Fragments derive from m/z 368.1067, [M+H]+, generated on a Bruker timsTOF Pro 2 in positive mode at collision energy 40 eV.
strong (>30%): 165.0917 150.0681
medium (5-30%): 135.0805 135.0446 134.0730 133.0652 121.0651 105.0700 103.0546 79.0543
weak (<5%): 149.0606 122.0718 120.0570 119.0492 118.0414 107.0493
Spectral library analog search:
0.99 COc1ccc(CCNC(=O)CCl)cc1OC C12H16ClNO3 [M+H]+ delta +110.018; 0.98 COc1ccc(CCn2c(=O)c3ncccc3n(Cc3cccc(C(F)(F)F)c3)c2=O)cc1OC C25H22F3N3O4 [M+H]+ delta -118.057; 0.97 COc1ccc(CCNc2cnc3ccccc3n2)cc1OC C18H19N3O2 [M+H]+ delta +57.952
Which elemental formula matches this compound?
C18H19ClFNO4
Which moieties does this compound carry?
amide, methoxy, benzene ring, aryl fluoride, aryl chloride
Please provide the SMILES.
COc1ccc(CCNC(=O)COc2ccc(F)c(Cl)c2)cc1OC
